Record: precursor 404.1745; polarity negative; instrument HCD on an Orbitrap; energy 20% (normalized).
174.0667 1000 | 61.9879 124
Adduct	[M+Cl]-
Formula	C21H27N3O3
Fragments	174.0667 C9H8N3O-
Smiles	O=C(NCc1noc2c1CCCC2)N1CCOC(CCc2ccccc2)C1
